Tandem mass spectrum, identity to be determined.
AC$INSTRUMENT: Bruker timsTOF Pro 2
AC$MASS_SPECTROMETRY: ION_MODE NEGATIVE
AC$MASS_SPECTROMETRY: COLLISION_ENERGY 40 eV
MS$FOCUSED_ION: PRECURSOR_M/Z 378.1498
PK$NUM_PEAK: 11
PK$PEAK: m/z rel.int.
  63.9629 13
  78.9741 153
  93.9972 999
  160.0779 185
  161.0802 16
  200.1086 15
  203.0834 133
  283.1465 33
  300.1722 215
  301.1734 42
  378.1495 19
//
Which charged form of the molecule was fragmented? [M-H]-. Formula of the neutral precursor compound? C18H25N3O4S. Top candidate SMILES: CS(=O)(=O)NC1CCCCC1NC(=O)c1ccc(C(=O)NC2CC2)cc1.
